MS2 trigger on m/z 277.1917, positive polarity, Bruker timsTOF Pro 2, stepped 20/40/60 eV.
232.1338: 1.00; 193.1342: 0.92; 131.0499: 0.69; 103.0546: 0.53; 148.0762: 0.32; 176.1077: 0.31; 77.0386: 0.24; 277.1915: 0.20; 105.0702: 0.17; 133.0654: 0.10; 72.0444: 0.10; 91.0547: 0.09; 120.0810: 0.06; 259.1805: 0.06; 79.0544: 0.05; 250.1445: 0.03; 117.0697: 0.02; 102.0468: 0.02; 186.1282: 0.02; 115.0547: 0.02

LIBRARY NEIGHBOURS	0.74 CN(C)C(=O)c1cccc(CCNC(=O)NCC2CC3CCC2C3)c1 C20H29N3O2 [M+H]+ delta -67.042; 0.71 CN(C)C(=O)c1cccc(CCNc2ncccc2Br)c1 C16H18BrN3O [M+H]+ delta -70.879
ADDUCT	[M+H]+
NEUTRAL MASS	276.1838
FORMULA	C16H24N2O2
PRECURSOR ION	C16H25N2O2+
SMILES	CN(C)C(=O)c1cccc(CCNC(=O)C(C)CC)c1
NAME	N,N-dimethyl-3-[2-(2-methylbutanamido)ethyl]benzamide
